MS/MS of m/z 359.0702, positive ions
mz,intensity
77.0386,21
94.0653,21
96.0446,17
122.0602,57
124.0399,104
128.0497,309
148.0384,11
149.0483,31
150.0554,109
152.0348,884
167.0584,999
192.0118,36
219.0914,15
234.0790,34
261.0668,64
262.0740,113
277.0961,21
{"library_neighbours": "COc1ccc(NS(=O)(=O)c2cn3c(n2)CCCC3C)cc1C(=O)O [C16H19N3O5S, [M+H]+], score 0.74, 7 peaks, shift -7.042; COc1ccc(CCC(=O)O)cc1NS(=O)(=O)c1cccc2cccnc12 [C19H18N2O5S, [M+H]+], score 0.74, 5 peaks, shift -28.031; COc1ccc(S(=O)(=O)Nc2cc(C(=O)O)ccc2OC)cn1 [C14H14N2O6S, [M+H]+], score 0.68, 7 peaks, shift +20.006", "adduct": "[M+H]+", "candidate_formulas": "C17H11F5O3 (+0.2 ppm), C17H14N2O5S (+1.6 ppm), C9H15F5N2O5S (+2.1 ppm), C18H16ClN2O2P (-2.4 ppm), C11H19O11P (-10.0 ppm); 146 CHNOPSFCl formulas within 10 ppm", "formula": "C17H14N2O5S", "precursor_ion": "C17H15N2O5S+", "fragments": "192.0118 C9H6NO2S+, 152.0348 C7H6NO3+, 150.0554 C8H8NO2+, 149.0483 C8H7NO2+, 128.0497 C9H6N+, 124.0399 C6H6NO2+, 122.0602 C7H8NO+", "diagnostic_ions": "77.0386 = phenyl", "groups": "carboxylic acid, methoxy, aniline nitrogen, sulfonamide, benzene ring, pyridine", "smiles": "COc1ccc(C(=O)O)cc1NS(=O)(=O)c1cccc2cccnc12", "instrument": "Bruker timsTOF Pro 2", "collision_energy": "40 eV", "ccs": "171.2"}
